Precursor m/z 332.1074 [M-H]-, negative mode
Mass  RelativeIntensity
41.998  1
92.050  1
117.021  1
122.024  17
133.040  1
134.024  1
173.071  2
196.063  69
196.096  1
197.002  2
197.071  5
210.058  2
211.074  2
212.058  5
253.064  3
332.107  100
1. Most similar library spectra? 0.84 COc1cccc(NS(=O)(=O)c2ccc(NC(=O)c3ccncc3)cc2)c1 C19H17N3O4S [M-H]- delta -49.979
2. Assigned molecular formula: C16H19N3O3S
3. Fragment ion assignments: 197.071 C12H9N2O-, 196.063 C12H8N2O-
4. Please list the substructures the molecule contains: amide; sulfonamide; benzene ring; pyridine
5. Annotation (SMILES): CC(C)(C)NS(=O)(=O)c1ccc(NC(=O)c2ccncc2)cc1
6. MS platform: Orbitrap ID-X
7. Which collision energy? stepped or merged NCE 20/60
